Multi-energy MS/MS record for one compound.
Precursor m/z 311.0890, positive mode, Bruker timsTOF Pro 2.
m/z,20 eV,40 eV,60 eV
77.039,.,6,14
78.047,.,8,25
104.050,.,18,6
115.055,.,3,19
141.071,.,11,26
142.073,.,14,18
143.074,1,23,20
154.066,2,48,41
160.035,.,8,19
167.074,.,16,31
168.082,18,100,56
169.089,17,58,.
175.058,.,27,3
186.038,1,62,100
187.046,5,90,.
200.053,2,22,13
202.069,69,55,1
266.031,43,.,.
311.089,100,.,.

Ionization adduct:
[M+H]+
What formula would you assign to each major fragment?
266.031 C12H12NO2S2+; 115.055 C9H7+; 104.050 C7H6N+; 78.047 C6H6+; 77.039 C6H5+
Molecular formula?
C14H18N2O2S2
Give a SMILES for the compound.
Cc1ccc(S(=O)(=O)Nc2cccc(CN(C)C)c2)s1
